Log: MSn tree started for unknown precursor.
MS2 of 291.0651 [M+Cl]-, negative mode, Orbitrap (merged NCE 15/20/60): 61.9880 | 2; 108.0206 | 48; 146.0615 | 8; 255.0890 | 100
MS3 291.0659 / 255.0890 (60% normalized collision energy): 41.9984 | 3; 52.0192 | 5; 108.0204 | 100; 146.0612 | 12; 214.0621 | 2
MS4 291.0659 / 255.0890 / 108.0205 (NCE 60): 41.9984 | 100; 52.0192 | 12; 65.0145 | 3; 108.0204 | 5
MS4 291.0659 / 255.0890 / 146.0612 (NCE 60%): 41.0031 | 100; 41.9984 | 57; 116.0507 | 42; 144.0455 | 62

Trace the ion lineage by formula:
C13H12ClN4O2-, minus ClH gives C13H11N4O2-, minus C9H9NO gives C4H2N3O-
C13H12ClN4O2-, minus ClH gives C13H11N4O2-, minus C4H3N3O gives C9H8NO-
Q: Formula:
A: C13H12N4O2
Q: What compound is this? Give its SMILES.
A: O=C1CCc2cc(C(=O)Nc3ccn[nH]3)ccc2N1
